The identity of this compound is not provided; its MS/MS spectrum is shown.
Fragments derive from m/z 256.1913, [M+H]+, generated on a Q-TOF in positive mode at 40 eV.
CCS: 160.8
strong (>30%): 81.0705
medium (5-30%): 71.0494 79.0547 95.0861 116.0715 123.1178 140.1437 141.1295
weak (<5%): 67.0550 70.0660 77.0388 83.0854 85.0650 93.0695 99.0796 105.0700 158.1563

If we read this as [M+H]+, the neutral should be 256.1913 - 1.0073 = 255.1840 Da.
Accurate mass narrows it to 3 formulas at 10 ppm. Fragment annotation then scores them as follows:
C14H25NO3 +2.3 ppm, 97%
C12H22FN5 -7.4 ppm, 93%
C7H22FN7O2 +8.3 ppm, 1%
In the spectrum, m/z 141.1295 is attributed to C9H17O+ from C14H25NO3, which C12H22FN5 cannot reproduce.
Taking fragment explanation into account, C14H25NO3 ranks highest (+2.3 ppm; RDBE 3).
Peak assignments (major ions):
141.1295 C9H17O+, loss of C5H9NO2
140.1437 C9H18N+, loss of C5H8O3
123.1178 C9H15+, loss of C5H11NO3
116.0715 C5H10NO2+, loss of C9H16O
95.0861 C7H11+, loss of C7H15NO3
85.0650 C5H9O+, loss of C9H17NO2
81.0705 C6H9+, loss of C8H17NO3
79.0547 C6H7+, loss of C8H19NO3
71.0494 C4H7O+, loss of C10H19NO2
Likely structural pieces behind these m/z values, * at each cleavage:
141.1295 *C1CCCOC1CC(C)C
116.0715 *NC(=O)C1CCCO1
71.0494 *C1CCCO1
Conclusion: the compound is CC(C)CC1OCCCC1NC(=O)C1CCCO1, formula C14H25NO3.
